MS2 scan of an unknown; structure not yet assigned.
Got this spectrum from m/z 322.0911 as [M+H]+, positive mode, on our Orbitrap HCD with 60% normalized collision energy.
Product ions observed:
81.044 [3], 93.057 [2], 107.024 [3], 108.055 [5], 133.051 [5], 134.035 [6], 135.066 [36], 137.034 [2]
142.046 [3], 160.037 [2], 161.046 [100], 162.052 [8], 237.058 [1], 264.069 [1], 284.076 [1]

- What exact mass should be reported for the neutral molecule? 321.0837
- Formula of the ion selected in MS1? C14H11F3N5O+
- Exercise: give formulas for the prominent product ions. 162.052 C7H7F3N+; 161.046 C7H5N4O+; 135.066 C6H7N4+; 133.051 C6H5N4+
- Assignment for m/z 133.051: C6H5N4+
- MolecularFormula: C14H10F3N5O
- Report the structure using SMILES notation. O=C(Nc1cccc(C(F)(F)F)c1)Nc1cccn2ncnc12
- Proposed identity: 3-{[1,2,4]TRIAZOLO[1,5-A]PYRIDIN-8-YL}-1-[3-(TRIFLUOROMETHYL)PHENYL]UREA
